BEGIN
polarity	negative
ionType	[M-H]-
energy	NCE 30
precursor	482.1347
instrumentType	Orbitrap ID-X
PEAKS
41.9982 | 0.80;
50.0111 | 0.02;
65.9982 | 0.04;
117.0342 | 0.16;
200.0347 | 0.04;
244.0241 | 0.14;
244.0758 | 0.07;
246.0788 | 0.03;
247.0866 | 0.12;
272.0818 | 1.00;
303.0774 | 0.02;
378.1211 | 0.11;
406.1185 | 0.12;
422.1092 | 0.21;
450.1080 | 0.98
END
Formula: C27H21N3O6
Smiles: c1cccc(-c2c(-c3ccccc3)n[nH]c(=O)c2C(=O)Nc2cc(C(=O)OC)ccc2C(=O)OC)c1
